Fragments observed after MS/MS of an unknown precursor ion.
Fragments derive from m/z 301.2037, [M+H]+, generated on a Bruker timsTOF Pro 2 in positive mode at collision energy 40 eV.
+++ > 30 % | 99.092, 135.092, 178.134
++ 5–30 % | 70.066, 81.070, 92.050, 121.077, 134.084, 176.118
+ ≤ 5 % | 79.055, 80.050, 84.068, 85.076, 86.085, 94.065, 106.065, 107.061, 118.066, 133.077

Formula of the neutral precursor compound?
C17H24N4O
Proposed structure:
O=C(NC1C=CCCC1)N1CCN(Cc2ccccn2)CC1
